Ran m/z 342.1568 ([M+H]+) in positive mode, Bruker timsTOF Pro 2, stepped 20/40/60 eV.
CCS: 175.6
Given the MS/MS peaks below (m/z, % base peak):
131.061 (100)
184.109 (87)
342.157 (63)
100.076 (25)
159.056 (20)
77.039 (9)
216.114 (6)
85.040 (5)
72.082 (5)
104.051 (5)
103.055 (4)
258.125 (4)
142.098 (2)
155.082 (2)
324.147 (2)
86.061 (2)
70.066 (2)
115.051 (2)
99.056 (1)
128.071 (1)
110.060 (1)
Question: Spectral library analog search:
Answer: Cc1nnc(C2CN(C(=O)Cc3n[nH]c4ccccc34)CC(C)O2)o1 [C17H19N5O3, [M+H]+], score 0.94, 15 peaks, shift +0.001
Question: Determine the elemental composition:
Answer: C17H19N5O3
Question: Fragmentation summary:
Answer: 184.109 C8H14N3O2+, 131.061 C8H7N2+, 100.076 C5H10NO+
Question: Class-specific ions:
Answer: 100.076 = methylene-morpholinium, 77.039 = phenyl
Question: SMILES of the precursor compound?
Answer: N1(C(=O)Cc2ccc3cn[nH]c3c2)CC(C)OC(c2nnc(C)o2)C1
Question: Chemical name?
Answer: 2-(1H-indazol-6-yl)-1-[(2R,6R)-2-methyl-6-(5-methyl-1,3,4-oxadiazol-2-yl)morpholin-4-yl]ethan-1-one
